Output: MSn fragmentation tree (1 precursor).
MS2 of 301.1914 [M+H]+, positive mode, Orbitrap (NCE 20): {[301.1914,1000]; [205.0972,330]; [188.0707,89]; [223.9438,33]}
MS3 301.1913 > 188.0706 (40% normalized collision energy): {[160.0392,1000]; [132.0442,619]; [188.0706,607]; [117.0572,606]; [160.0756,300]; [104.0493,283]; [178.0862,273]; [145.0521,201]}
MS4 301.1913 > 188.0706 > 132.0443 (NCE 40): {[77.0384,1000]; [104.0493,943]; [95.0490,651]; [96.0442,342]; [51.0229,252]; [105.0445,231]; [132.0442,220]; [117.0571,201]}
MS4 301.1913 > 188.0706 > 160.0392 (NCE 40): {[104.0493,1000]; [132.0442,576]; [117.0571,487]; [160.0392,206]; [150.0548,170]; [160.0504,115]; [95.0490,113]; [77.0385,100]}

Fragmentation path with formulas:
C18H25N2O2+ -(C7H15N)-> C11H10NO2+ -(C3H4O)-> C8H6NO+
C18H25N2O2+ -(C7H15N)-> C11H10NO2+ -(C2H4)-> C9H6NO2+
Q: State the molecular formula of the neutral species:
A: C18H24N2O2
Q: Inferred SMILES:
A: CCN1C(=O)Cc2cc(C(=O)NC3CCCCCC3)ccc21
Q: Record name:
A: N-CYCLOHEPTYL-1-ETHYL-2-OXO-2,3-DIHYDRO-1H-INDOLE-5-CARBOXAMIDE
